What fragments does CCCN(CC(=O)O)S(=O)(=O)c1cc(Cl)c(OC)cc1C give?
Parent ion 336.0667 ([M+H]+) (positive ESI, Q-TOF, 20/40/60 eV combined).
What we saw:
72.0815:335[C4H10N+] 77.0393:190[C6H5+] 89.0392:102[C7H5+] 91.0549:194[C7H7+] 99.0002:45 105.0340:309[C7H5O+] 112.0078:211[CH6NO3S+] 125.0157:330[C7H6Cl+] 140.0026:69[C2H6NO4S+] 152.0380:30[C4H10NO3S+] 155.0262:999[C8H8ClO+] 157.0421:63[C8H10ClO+] 171.0210:284 183.0326:38 218.9882:615[C8H8ClO3S+] 290.0622:76[C12H17ClNO3S+]
CCS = 170.2
